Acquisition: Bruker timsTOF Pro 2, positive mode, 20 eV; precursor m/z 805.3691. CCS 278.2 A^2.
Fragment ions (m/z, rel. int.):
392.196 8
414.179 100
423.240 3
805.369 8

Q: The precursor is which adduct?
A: [2M+Na]+
Q: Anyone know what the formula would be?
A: C23H25N3O3
Q: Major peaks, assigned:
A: 414.179 C23H25N3NaO3+
